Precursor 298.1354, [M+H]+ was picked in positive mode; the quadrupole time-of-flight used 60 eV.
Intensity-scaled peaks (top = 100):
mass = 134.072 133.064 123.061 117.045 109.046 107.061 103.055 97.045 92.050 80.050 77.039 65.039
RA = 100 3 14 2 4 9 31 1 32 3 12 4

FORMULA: C17H16FN3O
SMILES: CC(CC(=O)Nc1nc2ccccc2[nH]1)c1ccc(F)cc1
